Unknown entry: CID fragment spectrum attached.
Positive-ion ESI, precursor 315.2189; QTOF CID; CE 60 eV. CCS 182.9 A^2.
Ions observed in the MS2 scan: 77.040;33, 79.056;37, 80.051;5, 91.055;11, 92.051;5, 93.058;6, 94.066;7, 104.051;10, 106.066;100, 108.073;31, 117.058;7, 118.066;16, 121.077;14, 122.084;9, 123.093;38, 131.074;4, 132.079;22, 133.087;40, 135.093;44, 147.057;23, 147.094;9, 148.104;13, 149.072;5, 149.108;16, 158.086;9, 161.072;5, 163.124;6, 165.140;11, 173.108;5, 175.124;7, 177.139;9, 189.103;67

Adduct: [M+H]+
Formula: C18H26N4O
Smiles: Cc1nccn1CCCC(=O)Nc1cccc(N(C)C(C)C)c1
